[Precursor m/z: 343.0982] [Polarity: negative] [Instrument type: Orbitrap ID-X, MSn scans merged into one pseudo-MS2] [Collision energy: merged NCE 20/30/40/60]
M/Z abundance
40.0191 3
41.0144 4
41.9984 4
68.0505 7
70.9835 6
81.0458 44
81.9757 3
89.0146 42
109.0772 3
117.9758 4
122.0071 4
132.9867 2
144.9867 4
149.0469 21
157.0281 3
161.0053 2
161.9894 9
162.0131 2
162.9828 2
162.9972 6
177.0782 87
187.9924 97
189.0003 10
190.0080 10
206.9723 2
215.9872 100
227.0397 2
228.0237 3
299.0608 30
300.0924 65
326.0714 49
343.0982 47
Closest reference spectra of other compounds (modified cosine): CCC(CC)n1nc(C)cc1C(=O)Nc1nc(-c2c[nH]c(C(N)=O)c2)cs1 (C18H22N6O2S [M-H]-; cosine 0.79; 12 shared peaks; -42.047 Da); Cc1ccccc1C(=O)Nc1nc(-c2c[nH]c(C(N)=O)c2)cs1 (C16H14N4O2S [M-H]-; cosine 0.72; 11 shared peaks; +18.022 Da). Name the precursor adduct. [M-H]-. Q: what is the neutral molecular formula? C15H16N6O2S. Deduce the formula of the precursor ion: C15H15N6O2S-. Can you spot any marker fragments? 41.9984 = cyanate. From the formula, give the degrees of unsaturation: 11. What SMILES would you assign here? CCn1nc(C)cc1C(=O)Nc1nc(-c2c[nH]c(C(N)=O)c2)cs1.
